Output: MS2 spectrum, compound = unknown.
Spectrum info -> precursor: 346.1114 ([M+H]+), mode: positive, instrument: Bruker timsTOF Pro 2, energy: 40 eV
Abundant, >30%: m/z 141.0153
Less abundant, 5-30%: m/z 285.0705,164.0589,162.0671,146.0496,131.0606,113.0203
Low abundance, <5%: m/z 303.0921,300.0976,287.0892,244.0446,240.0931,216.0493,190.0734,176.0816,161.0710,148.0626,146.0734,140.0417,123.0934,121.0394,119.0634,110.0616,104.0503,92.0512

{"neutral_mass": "345.1037", "precursor_ion": "C16H14F2N5O2+", "fragments": "141.0153 C7H3F2O+; 113.0203 C6H3F2+", "formula": "C16H13F2N5O2", "rdbe": "12", "groups": "amide; methoxy; benzene ring; aryl fluoride", "smiles": "COc1ccc(NC(=O)c2c(F)cccc2F)cc1-n1nnnc1C"}
